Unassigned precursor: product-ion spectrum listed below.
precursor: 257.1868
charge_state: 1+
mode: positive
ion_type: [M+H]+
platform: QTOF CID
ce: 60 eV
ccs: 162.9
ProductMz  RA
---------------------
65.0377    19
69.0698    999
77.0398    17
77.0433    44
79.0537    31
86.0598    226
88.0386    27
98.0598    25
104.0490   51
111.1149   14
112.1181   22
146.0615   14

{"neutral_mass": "256.1787", "precursor_ion": "C13H25N2O3+", "fragments": "104.0490 C7H6N+; 86.0598 C4H8NO+; 69.0698 C5H9+", "formula": "C13H24N2O3", "rdbe": "3", "groups": "amide, carbamate", "smiles": "CC1(C)CCCCC1CC(=O)NCCOC(N)=O", "name": "2-[2-(2,2-dimethylcyclohexyl)acetamido]ethyl carbamate"}
